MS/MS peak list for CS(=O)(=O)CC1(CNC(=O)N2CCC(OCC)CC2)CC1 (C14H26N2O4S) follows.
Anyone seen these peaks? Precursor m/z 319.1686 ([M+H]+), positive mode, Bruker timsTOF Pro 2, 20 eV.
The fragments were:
n,Ion m/z,Rel. Int.
1,84.0814,364
2,128.0710,275
3,130.1233,441
4,147.0480,85
5,156.1023,588
6,273.1274,437
7,319.1690,999
CCS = 175.3
